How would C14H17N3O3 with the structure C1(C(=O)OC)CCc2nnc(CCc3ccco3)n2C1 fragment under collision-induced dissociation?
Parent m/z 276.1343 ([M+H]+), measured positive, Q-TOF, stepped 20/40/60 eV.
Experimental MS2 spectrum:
78.035 2
95.061 3
134.072 4 C7H8N3+
135.079 3
136.087 67 C7H10N3+
194.094 2 C9H12N3O2+
195.100 13
276.135 100 C14H18N3O3+
Collision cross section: 160.3
